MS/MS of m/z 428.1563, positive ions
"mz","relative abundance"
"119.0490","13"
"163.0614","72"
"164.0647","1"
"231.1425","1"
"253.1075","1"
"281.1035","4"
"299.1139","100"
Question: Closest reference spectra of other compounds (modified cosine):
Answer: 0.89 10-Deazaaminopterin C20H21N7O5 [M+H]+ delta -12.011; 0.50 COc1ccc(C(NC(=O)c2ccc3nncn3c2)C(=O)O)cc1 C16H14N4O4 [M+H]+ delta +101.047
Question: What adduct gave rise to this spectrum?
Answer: [M+H]+
Question: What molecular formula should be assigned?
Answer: C20H21N5O6
Question: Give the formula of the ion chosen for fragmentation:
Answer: C20H22N5O6+
Question: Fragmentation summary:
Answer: 281.1035 C15H13N4O2+, 163.0614 C7H7N4O+, 119.0490 C8H7O+
Question: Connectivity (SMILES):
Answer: NC1=NC(=O)C2C(CCc3ccc(C(=O)NC(CCC(=O)O)C(=O)O)cc3)=CN=C2N1
Question: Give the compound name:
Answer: Pemetrexed (disodium hemipenta
Question: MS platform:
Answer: Orbitrap ID-X
Question: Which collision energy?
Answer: NCE 30%
